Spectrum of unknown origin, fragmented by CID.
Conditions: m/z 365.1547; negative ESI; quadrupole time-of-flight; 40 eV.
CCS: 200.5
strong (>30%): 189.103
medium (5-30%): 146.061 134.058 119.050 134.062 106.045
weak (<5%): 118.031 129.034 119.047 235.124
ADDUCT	[M-H]-
NEUTRAL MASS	366.1616
PRECURSOR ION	C16H19F2N6O2-
FRAGMENTS	189.103 C11H13N2O-; 146.061 C9H8NO-; 129.034 C9H5O-; 119.050 C8H7O-
FORMULA	C16H20F2N6O2
RDBE	9
GROUPS	amide; tertiary amine; benzene ring; piperazine
SMILES	O=C(Cn1cnnn1)N1CCN(Cc2ccc(OCC(F)F)cc2)CC1
